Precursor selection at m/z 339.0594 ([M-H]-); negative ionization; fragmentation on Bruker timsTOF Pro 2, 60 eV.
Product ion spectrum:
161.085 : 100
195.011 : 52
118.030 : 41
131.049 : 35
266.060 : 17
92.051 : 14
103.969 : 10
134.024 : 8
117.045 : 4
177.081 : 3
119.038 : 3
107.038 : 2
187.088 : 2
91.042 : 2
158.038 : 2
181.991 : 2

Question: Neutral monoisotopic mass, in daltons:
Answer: 340.0664
Question: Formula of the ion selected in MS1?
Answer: C13H15N4O3S2-
Question: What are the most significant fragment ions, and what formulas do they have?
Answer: 195.011 C9H7O3S-; 131.049 C9H7O-; 118.030 C7H4NO-; 92.051 C6H6N-
Question: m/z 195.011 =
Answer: C9H7O3S-
Question: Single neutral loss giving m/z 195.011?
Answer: C4H8N4S
Question: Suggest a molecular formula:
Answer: C13H16N4O3S2
Question: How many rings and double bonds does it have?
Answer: 8
Question: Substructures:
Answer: amide, aniline nitrogen, sulfonamide, benzene ring
Question: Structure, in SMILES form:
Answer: Cc1nnc(NS(=O)(=O)c2ccc(NC(=O)C(C)C)cc2)s1
